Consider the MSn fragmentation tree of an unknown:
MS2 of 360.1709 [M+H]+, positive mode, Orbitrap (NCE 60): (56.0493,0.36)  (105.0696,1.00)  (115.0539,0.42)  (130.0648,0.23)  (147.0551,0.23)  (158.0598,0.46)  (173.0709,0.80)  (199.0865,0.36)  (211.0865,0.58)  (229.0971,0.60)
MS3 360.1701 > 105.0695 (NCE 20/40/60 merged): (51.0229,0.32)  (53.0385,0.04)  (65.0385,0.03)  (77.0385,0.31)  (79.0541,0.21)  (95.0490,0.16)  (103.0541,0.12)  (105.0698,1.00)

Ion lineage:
C22H22N3O2+ -(C14H13N3O2)-> C8H9+
1. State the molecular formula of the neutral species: C22H21N3O2
2. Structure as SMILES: Cc1ccccc1CC(=O)N1CC(n2nc(-c3ccccc3)ccc2=O)C1
